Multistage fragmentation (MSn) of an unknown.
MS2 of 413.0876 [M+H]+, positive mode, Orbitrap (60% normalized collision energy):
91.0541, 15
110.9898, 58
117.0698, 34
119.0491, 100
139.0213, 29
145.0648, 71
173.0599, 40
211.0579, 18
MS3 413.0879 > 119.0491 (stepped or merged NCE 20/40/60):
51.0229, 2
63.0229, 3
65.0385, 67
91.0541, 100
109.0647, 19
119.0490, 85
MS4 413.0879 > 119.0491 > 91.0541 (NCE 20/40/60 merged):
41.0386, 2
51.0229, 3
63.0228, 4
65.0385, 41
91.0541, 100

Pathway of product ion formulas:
C22H21O4S2+ -(C14H14O3S2)-> C8H7O+ -(CO)-> C7H7+
{"formula": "C22H20O4S2", "smiles": "Cc1ccc(C(=O)C(CC(=O)c2ccsc2)S(=O)(=O)c2ccc(C)cc2)cc1"}
